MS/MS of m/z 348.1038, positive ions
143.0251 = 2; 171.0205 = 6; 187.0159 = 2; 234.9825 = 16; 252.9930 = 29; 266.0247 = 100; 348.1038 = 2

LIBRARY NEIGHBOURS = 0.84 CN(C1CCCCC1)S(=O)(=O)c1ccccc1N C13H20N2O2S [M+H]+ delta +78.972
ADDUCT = [M+H]+
NEUTRAL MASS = 347.0958
CANDIDATE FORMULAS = C12H17N3O9 (+0.1 ppm), C15H22ClNO4S (+2.1 ppm), C21H17NO2S (-4.3 ppm); 43 CHNOPSFCl formulas within 5 ppm
FORMULA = C15H22ClNO4S
PRECURSOR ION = C15H23ClNO4S+
SMILES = COc1cc(S(=O)(=O)N(C)C2CCCCC2)c(OC)cc1Cl
NAME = 4-chloro-N-cyclohexyl-2,5-dimethoxy-N-methylbenzenesulfonamide
INSTRUMENT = Orbitrap ID-X
COLLISION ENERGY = NCE 15
